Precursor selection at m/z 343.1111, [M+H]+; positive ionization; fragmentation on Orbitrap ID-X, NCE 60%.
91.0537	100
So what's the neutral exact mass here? 342.1038. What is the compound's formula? C18H18N2O3S. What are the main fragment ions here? 91.0537 C7H7+. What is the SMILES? CCOC(=O)c1sc(C)c2c(=O)n(Cc3ccccc3)c(C)nc12.
